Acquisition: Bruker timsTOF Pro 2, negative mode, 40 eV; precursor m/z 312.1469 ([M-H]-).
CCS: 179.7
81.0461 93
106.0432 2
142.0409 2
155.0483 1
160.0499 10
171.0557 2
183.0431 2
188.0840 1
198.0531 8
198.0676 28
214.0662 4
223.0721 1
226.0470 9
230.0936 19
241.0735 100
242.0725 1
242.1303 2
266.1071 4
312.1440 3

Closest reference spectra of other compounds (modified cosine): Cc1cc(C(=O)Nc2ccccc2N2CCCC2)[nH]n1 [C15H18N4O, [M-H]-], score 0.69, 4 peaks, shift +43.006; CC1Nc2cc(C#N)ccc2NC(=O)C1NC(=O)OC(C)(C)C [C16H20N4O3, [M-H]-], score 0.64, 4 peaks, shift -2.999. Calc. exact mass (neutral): 313.1539. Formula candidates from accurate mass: C16H19N5O2 (+1.0 ppm), C12H27NO6S (-5.5 ppm), C9H24N5O5P (+8.5 ppm), C12H25ClFN3O3 (-8.5 ppm); 26 CHNOPSFCl formulas within 10 ppm. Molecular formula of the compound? C16H19N5O2. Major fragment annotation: 241.0735 C12H9N4O2-, 198.0676 C11H8N3O-, 81.0461 C4H5N2-. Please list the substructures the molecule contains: amide, aniline nitrogen, benzene ring, pyrrolidine, pyrazole. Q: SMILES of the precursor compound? Cc1c[nH]nc1C(=O)Nc1cc(C(N)=O)ccc1N1CCCC1.
